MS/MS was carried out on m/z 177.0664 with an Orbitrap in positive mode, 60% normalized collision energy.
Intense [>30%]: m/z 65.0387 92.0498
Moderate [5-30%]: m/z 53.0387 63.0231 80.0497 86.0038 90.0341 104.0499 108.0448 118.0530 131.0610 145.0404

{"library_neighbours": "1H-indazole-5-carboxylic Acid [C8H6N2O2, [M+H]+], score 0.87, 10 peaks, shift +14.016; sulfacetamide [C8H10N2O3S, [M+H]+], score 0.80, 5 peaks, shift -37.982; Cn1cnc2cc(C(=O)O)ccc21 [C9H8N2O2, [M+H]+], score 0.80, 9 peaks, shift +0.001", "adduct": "[M+H]+", "candidate_formulas": "C9H8N2O2 (+3.1 ppm), C6H9FN2O3 (-3.4 ppm)", "formula": "C9H8N2O2", "groups": "carboxylic acid, benzene ring, pyrazole", "smiles": "Cc1[nH]nc2ccc(C(=O)O)cc12"}
